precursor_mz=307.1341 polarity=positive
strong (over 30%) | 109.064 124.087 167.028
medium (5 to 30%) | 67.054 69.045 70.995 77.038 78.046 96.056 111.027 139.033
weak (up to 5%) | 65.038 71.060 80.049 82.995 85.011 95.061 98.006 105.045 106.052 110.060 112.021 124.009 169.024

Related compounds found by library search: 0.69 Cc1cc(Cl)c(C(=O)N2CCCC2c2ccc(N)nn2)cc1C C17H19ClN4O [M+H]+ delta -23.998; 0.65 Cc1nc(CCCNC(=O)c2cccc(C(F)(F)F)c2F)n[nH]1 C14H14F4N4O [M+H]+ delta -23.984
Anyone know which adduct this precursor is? [M+H]+
What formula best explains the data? C13H18N6OS
Putative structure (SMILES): CCc1n[nH]c(C(C)Sc2nnc(C)c(C)c2C(N)=O)n1
Instrument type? Bruker timsTOF Pro 2
Which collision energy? 60 eV
CCS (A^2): 170.9
